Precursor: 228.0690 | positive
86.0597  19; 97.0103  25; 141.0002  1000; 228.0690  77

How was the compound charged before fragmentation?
[M+H]+
Which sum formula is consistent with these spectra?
C10H13NO3S
Assigned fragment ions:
141.0002 C6H5O2S+
What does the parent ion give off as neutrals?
C4H9NO (morpholine) to 141.0002
Which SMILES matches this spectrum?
O=C(O)c1ccc(CN2CCOCC2)s1
Instrument:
Orbitrap ID-X
CE:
NCE 20%
